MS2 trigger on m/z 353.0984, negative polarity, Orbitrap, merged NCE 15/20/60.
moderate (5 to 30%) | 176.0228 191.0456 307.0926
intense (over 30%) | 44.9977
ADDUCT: [M+HCOO]-
NEUTRAL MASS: 308.1008
CANDIDATE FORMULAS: C8H17FN8S2 (+0.1 ppm), C14H16N2O6 (-2.1 ppm), C10H12F4N6O (-2.2 ppm); 25 CHNOPSFCl formulas within 5 ppm
FORMULA: C14H16N2O6
PRECURSOR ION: C15H17N2O8-
FRAGMENTS: 307.0926 C14H15N2O6-, 191.0456 C9H7N2O3-, 176.0228 C8H4N2O3-, 44.9977 CHO2-
SMILES: COc1c2n(cc(C(=O)O)c1=O)CC1OCCC(C)N1C2=O
